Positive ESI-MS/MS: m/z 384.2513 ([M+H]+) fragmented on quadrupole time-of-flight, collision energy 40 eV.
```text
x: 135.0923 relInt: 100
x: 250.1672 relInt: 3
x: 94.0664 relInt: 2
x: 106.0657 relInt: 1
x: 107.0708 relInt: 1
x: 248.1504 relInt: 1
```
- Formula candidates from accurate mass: C20H29N7O (+1.7 ppm), C15H29F4N7 (+5.1 ppm), C18H39Cl2N3O (-7.8 ppm), C20H34FN3OS (+8.8 ppm); 35 CHNOPSFCl formulas within 10 ppm
- From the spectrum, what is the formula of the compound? C20H29N7O
- What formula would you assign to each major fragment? 135.0923 C8H11N2+
- Note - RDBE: 10
- Which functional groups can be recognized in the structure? amide; secondary amine; pyrrolidine; pyrazole; pyrimidine
- SMILES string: CNC(=O)c1nc(C)c(C)c(N2CCC(NCc3c4c(nn3C)CCC4)C2)n1
